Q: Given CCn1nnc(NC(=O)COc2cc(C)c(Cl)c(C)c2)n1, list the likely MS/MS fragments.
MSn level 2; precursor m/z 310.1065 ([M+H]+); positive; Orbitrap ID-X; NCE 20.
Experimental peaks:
169.0415:100[C9H10ClO+] 114.0773:82[C3H8N5+] 292.0961:66[C13H15ClN5O+] 154.0722:54[C5H8N5O+] 310.1066:47[C13H17ClN5O2+] 126.0773:15[C4H8N5+] 126.0409:10[C3H4N5O+] 155.0800:9[C5H9N5O+] 196.0524:8[C10H11ClNO+] 282.1118:6[C12H17ClN5O+] 264.0901:5 86.0460:5[CH4N5+] 141.0465:4[C8H10Cl+] 236.0584:4 222.0554:4 194.0367:3[C10H9ClNO+]
